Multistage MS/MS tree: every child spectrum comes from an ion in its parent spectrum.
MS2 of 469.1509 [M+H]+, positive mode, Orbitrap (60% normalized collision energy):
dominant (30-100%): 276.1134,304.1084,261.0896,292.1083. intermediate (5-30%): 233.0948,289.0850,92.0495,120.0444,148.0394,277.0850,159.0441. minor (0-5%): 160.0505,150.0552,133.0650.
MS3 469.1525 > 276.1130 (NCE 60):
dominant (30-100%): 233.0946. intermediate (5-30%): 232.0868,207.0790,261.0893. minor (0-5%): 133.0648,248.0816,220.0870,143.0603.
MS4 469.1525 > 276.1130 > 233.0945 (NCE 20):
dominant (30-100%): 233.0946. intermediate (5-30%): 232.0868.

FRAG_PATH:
C26H21N4O5+ -(C9H7NO4)-> C17H14N3O+ -(C2H3O)-> C15H11N3+
FORMULA: C26H20N4O5
CLASS: Diazines / Pyrimidines and pyrimidine derivatives
SMILES: COc1ccc(-c2cc(=O)n3c4ccccc4n(CC(=O)Nc4ccc5c(c4)OCO5)c3n2)cc1
